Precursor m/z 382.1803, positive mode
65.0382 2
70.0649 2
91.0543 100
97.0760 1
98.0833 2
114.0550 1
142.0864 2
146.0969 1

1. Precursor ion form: [M+H]+
2. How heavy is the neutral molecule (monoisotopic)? 381.1722
3. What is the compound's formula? C18H27N3O4S
4. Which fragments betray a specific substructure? 91.0543 = benzyl/tropylium
5. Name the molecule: 1-(morpholin-4-yl)-3-(4-phenylmethanesulfonylpiperazin-1-yl)propan-1-one
6. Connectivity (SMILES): C1CN(S(=O)(=O)Cc2ccccc2)CCN1CCC(=O)N1CCOCC1
7. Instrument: Bruker timsTOF Pro 2
8. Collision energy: 60 eV
9. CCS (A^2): 194.5
